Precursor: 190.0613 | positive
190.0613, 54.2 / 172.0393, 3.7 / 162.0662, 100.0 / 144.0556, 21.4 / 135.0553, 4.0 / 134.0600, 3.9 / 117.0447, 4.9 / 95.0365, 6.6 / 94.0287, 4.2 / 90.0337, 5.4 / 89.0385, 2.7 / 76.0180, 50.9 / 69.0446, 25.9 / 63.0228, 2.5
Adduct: [M+H]+
Formula: C9H7N3O2
Rdbe: 8
Instrument: Orbitrap ID-X, MSn scans merged into one pseudo-MS2
Collision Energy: merged NCE 20/30/40/60
